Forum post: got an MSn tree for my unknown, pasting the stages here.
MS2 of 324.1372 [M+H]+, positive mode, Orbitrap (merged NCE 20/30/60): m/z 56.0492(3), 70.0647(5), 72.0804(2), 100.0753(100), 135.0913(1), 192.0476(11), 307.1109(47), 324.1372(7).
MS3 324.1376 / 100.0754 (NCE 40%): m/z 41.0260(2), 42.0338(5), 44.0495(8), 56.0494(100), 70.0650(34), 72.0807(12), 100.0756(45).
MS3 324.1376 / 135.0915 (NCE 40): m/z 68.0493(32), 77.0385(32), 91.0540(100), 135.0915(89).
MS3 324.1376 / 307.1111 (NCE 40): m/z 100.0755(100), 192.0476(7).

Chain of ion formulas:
C15H22N3O3S+, minus C10H12N2O2S gives C5H10NO+
C15H22N3O3S+, minus H3N gives C15H19N2O3S+
Formula	C15H21N3O3S
Smiles	NC(=O)c1c(NC(=O)CN2CCOCC2)sc2c1CCCC2
